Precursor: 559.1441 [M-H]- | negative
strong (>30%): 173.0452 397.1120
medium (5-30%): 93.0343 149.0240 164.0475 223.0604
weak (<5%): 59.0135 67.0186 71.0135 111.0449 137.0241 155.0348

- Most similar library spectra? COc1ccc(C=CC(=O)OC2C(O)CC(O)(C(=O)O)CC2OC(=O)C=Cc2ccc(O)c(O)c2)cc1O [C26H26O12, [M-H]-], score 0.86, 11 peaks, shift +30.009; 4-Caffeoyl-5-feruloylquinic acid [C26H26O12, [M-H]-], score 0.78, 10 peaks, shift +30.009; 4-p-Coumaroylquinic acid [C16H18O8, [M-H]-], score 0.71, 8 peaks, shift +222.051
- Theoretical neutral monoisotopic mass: 560.1530
- Formula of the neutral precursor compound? C27H28O13
- Neutral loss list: C9H6O3 (a caffeoyl unit) to 397.1120
- Compound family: Organic oxygen compounds > Organooxygen compounds > Alcohols and polyols
- Elucidated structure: COc1cc(C=CC(=O)OC2C(O)CC(O)(C(=O)O)CC2OC(=O)C=Cc2ccc(O)c(O)c2)cc(OC)c1O
- Chemical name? 5-O-caffeoyl-4-O-sinapoylquinic acid
- Found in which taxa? Gardenia jasminoides
- Instrument: Orbitrap ID-X, MSn scans merged into one pseudo-MS2
- Which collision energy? stepped or merged NCE 15/20/40/60
